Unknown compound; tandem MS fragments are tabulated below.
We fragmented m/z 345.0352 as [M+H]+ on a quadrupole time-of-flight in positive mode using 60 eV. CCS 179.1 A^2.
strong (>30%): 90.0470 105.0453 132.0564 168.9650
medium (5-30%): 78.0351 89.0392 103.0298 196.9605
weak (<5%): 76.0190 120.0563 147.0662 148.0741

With [M+H]+ as the ion type, we get M = 345.0352 - 1.0073 = 344.0279.
Allowing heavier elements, C15H13BrN4O fits at +1.9 ppm (RDBE 11).
Main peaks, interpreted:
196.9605 C8H6BrO+, loss of C7H8N4
168.9650 C7H6Br+, loss of C8H8N4O
147.0662 C7H7N4+, loss of C8H7BrO
132.0564 C7H6N3+, loss of C8H8BrNO
103.0298 C6H3N2+, loss of C9H11BrN2O
90.0470 C7H6+, loss of C8H8BrN4O
89.0392 C7H5+, loss of C8H9BrN4O
Likely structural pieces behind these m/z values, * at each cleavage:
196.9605 *C(=O)c1cc(C)cc(Br)c1
168.9650 *c1cc(C)cc(Br)c1
147.0662 *NCc1nc2cccnc2[nH]1
132.0564 *Cc1nc2cccnc2[nH]1
Note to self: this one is O=C(NCc1nc2cccnc2[nH]1)c1cc(C)cc(Br)c1, C15H13BrN4O.
